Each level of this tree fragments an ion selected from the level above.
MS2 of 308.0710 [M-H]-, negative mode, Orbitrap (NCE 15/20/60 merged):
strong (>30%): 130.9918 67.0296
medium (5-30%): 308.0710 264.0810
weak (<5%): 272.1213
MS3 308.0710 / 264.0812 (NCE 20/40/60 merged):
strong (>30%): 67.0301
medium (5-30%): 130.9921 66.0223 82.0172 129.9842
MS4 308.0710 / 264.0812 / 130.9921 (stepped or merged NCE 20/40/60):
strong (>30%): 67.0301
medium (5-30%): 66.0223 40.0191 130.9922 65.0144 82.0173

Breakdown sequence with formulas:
C13H14N3O4S-, minus CO2 gives C12H14N3O2S-, minus C9H11N gives C3H3N2O2S-
formula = C13H15N3O4S
smiles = CC(C)(C(=O)O)c1ccc(NS(=O)(=O)c2cnc[nH]2)cc1
name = 2-[4-(1H-imidazole-4-sulfonamido)phenyl]-2-methylpropanoic acid
